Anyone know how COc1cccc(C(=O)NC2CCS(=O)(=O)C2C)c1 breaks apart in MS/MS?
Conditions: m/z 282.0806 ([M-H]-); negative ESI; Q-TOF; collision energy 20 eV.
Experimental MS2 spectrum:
63.9636 3 O2S-
93.0019 5 C2H5O2S-
150.0562 25 C8H8NO2-
190.0873 11 C11H12NO2-
206.0827 18
218.1185 47 C13H16NO2-
282.0810 100 C13H16NO4S-
Ion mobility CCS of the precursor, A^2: 166.4
